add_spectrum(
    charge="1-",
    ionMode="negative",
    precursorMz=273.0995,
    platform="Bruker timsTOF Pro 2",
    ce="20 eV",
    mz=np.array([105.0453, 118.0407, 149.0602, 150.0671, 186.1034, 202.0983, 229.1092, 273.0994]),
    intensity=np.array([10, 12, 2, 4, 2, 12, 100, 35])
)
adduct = [M-H]-
candidate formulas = C13H14N4O3 (+0.7 ppm), C8H15ClN8O (+3.8 ppm), C11H19N2O4P (-5.4 ppm); 26 CHNOPSFCl formulas within 10 ppm
formula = C13H14N4O3
precursor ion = C13H13N4O3-
fragments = 229.1092 C12H13N4O-, 202.0983 C11H12N3O-, 118.0407 C6H4N3-
neutral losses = CO2 (carbon dioxide) to 229.1092
rdbe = 9
smiles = O=C(O)C1CCCCN1C(=O)c1cnc2cccnn12
name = 1-{imidazo[1,2-b]pyridazine-3-carbonyl}piperidine-2-carboxylic acid
